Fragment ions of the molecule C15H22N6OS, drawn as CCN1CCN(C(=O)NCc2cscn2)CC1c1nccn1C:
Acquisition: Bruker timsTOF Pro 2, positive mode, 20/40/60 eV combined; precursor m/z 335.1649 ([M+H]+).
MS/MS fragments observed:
TALL [above 30% of base peak] | 83.0604, 84.0678, 98.0060, 111.0919, 113.1076, 195.1612, 253.1124, 335.1653
MEDIUM [5-30%] | 84.0806, 96.0683, 97.0761, 141.0122, 208.0543, 221.1406, 255.1101
SHORT [below 5%] | 70.9950, 99.0917, 155.1069
Collision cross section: 175.1
